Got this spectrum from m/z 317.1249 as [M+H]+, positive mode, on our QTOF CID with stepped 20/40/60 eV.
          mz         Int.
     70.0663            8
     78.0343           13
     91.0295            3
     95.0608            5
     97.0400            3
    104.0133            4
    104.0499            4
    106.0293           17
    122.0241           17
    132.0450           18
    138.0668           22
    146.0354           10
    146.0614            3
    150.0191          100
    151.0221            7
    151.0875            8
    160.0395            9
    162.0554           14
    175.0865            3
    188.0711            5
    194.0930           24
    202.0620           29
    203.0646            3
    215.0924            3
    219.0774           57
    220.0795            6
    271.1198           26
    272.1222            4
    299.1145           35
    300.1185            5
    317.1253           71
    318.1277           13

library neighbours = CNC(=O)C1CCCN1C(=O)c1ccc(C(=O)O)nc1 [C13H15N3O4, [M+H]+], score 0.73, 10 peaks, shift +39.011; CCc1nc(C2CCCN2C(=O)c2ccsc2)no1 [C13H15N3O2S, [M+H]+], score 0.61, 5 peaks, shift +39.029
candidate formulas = C15H16N4O4 (+1.5 ppm), C9H22Cl2N6O2 (-1.6 ppm), C8H13F5N8 (-2.2 ppm), C12H26ClO5P (-9.5 ppm); 50 CHNOPSFCl formulas within 10 ppm
formula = C15H16N4O4
smiles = CCc1nc(C2CCCN2C(=O)c2ccc(C(=O)O)nc2)no1
